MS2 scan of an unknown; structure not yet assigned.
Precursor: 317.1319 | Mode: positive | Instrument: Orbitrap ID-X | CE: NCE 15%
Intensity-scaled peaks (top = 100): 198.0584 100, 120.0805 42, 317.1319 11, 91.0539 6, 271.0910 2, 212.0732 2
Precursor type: [M+H]+
Provide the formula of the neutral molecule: C17H20N2O2S
Structure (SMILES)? CCOC(=O)c1c(N)sc2c1CCN(Cc1ccccc1)C2
Putative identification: Tinoridine
